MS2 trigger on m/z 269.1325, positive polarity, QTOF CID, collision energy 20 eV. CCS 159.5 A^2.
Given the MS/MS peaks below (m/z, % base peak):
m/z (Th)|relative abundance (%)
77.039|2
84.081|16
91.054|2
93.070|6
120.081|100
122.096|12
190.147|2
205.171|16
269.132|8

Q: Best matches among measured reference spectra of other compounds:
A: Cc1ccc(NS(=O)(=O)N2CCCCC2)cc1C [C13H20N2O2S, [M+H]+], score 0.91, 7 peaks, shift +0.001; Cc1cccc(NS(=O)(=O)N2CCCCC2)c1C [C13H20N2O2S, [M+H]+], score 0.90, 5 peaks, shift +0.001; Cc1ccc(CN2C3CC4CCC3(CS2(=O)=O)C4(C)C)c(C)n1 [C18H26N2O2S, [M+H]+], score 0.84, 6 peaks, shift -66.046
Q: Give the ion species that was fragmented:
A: [M+H]+
Q: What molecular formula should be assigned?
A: C13H20N2O2S
Q: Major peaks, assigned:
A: 122.096 C8H12N+; 120.081 C8H10N+; 93.070 C7H9+; 84.081 C5H10N+
Q: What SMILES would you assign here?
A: N(c1cc(C)cc(C)c1)S(=O)(=O)N1CCCCC1
Q: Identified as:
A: N-(3,5-dimethylphenyl)piperidine-1-sulfonamide
